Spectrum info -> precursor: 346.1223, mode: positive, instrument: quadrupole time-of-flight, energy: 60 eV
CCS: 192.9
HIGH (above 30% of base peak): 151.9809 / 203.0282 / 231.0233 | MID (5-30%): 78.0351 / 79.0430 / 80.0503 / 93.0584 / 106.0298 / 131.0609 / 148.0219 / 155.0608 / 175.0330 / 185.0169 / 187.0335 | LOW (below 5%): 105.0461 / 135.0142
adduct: [M+H]+
formula: C17H19N3O3S
smiles: O=C(Nc1ccsc1C(=O)NC1CCCCC1O)c1ccncc1
